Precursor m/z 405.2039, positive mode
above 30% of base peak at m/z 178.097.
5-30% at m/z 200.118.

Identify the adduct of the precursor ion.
[M+H]+
Mass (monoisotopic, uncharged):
404.1961
What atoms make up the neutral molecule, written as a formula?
C22H24N6O2
Identify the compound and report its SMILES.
Cn1nc2c(c1NC(=O)C(=O)N1CCc3c(cnn3-c3ccccc3)C1)CCCC2
Instrument:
Orbitrap ID-X
Which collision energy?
30% (normalized)
